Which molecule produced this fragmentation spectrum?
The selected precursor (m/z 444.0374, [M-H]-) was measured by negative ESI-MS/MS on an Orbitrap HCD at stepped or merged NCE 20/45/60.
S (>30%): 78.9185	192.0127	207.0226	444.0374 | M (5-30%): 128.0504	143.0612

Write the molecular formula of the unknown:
C20H20BrN3O2S
Which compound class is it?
Isoquinolines and derivatives
Predicted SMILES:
O=S(=O)(NCCNCC=Cc1ccc(Br)cc1)c1cccc2cnccc12
Exam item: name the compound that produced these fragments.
h-89
